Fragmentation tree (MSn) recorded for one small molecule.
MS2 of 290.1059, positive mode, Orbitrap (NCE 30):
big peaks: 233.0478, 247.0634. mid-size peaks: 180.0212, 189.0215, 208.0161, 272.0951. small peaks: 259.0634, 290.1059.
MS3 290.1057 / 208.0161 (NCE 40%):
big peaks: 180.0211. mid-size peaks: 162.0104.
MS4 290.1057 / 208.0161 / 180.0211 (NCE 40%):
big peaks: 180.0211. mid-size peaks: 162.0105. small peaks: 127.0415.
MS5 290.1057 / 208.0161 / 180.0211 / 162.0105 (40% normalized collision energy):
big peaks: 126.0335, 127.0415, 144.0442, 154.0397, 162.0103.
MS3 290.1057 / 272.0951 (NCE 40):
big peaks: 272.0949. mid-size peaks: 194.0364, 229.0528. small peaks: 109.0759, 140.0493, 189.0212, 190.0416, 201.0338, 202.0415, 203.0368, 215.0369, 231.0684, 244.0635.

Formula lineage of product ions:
C15H17ClN3O+, minus H2O gives C15H15ClN3+
Name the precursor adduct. [M+H]+. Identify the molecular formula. C15H16ClN3O. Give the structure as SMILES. CN1CCN(C(=O)c2cc(Cl)c3ccccc3n2)CC1.
